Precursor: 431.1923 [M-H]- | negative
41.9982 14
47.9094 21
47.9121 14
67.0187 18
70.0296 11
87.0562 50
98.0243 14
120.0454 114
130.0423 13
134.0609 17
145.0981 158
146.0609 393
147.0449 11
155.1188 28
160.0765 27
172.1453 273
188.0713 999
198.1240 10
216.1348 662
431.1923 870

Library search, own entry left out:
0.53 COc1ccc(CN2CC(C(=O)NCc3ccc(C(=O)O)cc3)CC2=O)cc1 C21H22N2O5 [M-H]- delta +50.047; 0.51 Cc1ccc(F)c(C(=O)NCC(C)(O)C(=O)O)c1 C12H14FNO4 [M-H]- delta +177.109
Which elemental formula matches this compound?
C21H28N4O6
Determine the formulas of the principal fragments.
216.1348 C9H18N3O3-, 188.0713 C11H10NO2-, 172.1453 C8H18N3O-, 146.0609 C9H8NO-, 145.0981 C6H13N2O2-, 87.0562 C3H7N2O-
Top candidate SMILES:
c1c(N)ccc2c(C)c(CC(=O)NCCCCC(NC(=O)C(C)N)C(=O)O)c(=O)oc12
Identity:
D-Ala-Lys-AMCA
Which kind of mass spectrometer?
Orbitrap ID-X, MSn scans merged into one pseudo-MS2
Which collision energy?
merged NCE 20/40/45/60
